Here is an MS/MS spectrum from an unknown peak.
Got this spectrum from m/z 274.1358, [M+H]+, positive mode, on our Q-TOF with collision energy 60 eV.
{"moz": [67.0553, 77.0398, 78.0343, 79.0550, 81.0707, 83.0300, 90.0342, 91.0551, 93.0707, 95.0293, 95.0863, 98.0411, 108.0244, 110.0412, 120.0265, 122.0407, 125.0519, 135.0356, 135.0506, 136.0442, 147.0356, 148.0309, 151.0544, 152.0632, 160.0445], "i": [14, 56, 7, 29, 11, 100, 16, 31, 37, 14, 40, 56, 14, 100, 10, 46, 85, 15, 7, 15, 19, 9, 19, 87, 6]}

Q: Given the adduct [M+H]+, what is the neutral mass? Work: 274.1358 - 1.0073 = 273.1285 Da.
Even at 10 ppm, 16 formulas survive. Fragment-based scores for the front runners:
C12H17F2N3O2 -1.3 ppm, 92%
C15H16FN3O +2.9 ppm, 99%
C8H13F2N9 +8.5 ppm, 96%
Fragments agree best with C15H16FN3O, which has 9 rings plus double bonds and a +2.9 ppm error.
How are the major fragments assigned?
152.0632 C7H7FN3+, loss of C8H10O
136.0442 C7H5FN2+, loss of C8H12NO
135.0356 C7H4FN2+, loss of C8H13NO
95.0863 C7H11+, loss of C8H6FN3O
90.0342 C6H4N+, loss of C9H13FN2O
81.0707 C6H9+, loss of C9H8FN3O
67.0553 C5H7+, loss of C10H10FN3O
Structural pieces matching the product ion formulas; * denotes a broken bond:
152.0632 *Nc1n[nH]c2cc(F)ccc12
136.0442 *c1n[nH]c2cc(F)ccc12
135.0356 *c1n[nH]c2cc(F)ccc12
95.0863 *C(C1CC1)C1CC1
The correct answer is 2,2-dicyclopropyl-N-(6-fluoro-1H-indazol-3-yl)acetamide, C15H16FN3O, SMILES O=C(Nc1n[nH]c2cc(F)ccc12)C(C1CC1)C1CC1.
